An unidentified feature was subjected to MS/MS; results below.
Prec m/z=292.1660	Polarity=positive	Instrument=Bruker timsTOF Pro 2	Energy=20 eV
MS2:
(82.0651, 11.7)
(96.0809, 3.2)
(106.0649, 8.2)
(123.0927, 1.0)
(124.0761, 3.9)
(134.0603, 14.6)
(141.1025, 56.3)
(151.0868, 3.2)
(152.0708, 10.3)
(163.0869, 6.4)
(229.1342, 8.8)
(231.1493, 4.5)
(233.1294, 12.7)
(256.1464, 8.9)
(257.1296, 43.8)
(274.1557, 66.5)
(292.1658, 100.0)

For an [M+H]+ ion, the uncharged species has mass 292.1660 - 1.0073 = 291.1587 Da.
14 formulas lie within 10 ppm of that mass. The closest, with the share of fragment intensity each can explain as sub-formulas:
C8H21N9OS -0.9 ppm, 79%
C15H21N3O3 +1.5 ppm, 80%
C12H22FN3O4 -2.4 ppm, 62%
C10H22ClN7O +4.4 ppm, 58%
C9H22N7O2P +5.0 ppm, 69%
m/z 229.1342 cannot arise from C8H21N9OS, but from C15H21N3O3 it is readily C14H17N2O+.
With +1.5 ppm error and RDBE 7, C15H21N3O3 fits the fragments better than the alternatives.
Top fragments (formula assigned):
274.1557 C15H20N3O2+, loss of water (H2O)
257.1296 C15H17N2O2+, loss of H5NO
256.1464 C15H18N3O+, loss of two waters (H4O2)
233.1294 C13H17N2O2+, loss of C2H5NO
229.1342 C14H17N2O+, loss of CH5NO2
152.0708 C8H10NO2+, loss of C7H12N2O
141.1025 C7H13N2O+, loss of C8H9NO2
134.0603 C8H8NO+, loss of C7H14N2O2
82.0651 C5H8N+, loss of C10H14N2O3
Output: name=2-[1-(5,6-dimethylpyridine-2-carbonyl)-3-hydroxypiperidin-3-yl]acetamide; formula=C15H21N3O3; smiles=Cc1ccc(C(=O)N2CCCC(O)(CC(N)=O)C2)nc1C
